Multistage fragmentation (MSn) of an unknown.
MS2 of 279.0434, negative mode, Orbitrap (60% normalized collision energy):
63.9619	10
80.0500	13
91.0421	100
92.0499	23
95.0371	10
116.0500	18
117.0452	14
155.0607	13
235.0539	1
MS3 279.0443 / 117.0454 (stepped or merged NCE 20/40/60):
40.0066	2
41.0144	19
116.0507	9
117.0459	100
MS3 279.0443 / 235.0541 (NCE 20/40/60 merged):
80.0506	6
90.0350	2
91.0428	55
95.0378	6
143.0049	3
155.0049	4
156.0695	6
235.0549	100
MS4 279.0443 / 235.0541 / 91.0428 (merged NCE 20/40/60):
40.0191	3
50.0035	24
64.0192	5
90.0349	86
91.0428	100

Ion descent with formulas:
C12H11N2O4S-, minus CO2 gives C11H11N2O2S-, minus C5H6NO2S gives C6H5N-
{"adduct": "[M-H]-", "formula": "C12H12N2O4S", "smiles": "Cn1cc(S(=O)(=O)Nc2ccccc2)cc1C(=O)O"}
